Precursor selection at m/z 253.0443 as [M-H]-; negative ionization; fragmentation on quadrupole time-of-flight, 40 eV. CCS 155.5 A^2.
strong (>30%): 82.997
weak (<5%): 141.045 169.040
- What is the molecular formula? C14H10N2OS
- Which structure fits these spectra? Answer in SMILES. O=C(Nc1cnc2ccccc2c1)c1cccs1
- Which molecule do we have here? N-(quinolin-3-yl)thiophene-2-carboxamide
